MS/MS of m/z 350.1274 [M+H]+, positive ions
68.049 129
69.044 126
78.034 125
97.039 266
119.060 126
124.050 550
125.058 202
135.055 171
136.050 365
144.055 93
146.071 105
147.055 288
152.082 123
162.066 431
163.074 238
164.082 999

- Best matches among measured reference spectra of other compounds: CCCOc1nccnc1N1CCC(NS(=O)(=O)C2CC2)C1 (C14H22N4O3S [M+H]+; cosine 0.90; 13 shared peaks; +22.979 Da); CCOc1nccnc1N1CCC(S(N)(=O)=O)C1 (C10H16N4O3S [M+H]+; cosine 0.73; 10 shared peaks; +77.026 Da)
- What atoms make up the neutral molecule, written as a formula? C15H19N5O3S
- Fragment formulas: 164.082 C8H10N3O+; 162.066 C8H8N3O+; 147.055 C8H7N2O+; 136.050 C6H6N3O+; 124.050 C5H6N3O+
- What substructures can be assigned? sulfonamide; pyridine; pyrrolidine
- Elucidated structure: CCOc1nccnc1N1CCC(NS(=O)(=O)c2cccnc2)C1
- Can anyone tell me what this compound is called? N-[1-(3-ETHOXYPYRAZIN-2-YL)PYRROLIDIN-3-YL]PYRIDINE-3-SULFONAMIDE
- Which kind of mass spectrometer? Orbitrap ID-X
- CE: NCE 60
